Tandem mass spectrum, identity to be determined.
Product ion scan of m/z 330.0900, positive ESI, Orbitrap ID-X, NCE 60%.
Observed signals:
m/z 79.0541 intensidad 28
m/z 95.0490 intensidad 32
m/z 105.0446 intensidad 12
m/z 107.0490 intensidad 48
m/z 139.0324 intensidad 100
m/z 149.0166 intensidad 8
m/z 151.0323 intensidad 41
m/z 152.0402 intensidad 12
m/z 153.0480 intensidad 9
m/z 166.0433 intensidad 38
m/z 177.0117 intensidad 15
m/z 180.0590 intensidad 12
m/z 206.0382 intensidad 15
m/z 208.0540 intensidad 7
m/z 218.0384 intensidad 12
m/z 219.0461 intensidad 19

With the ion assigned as [M+H]+, the free molecule has mass 330.0900 - 1.0073 = 329.0827.
Searched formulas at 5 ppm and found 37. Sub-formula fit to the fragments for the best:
C11H16ClN7OS +0.5 ppm, 100%
C10H16N7O2PS +1.0 ppm, 100%
C16H15N3O3S -2.1 ppm, 100%
Tied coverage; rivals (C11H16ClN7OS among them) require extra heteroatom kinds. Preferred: C16H15N3O3S, -2.1 ppm, RDBE 11.
Sub-formulas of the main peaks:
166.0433 C7H8N3S+, loss of C9H8O3
151.0323 C7H7N2S+, loss of C9H9NO3
139.0324 C6H7N2S+, loss of C10H9NO3
107.0490 C7H7O+, loss of C9H9N3O2S
95.0490 C6H7O+, loss of C10H9N3O2S
Assign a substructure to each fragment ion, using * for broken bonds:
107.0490 *COc1ccccc1
95.0490 *Oc1ccccc1
The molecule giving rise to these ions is Cc1nc2scc(C)n2c(=O)c1NC(=O)COc1ccccc1 (C16H15N3O3S).
